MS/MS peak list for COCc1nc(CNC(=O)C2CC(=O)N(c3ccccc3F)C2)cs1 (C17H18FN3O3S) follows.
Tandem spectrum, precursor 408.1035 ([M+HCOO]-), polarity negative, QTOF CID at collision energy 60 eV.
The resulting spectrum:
+++, above 30% of base peak | 98.024
++, 5-30% | 125.017; 128.017
+, below 5% | 118.029; 145.040; 164.005; 239.051
CCS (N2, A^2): 201.2
